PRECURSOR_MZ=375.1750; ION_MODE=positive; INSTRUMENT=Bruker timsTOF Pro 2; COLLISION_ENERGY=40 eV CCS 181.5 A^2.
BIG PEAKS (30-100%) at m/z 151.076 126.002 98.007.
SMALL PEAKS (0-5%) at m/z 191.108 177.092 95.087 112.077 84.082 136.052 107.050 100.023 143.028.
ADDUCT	[M+H]+
FORMULA	C20H26N2O3S
SMILES	COc1ccc(CCC2CCCCN2C(=O)c2cnc(C)s2)cc1OC
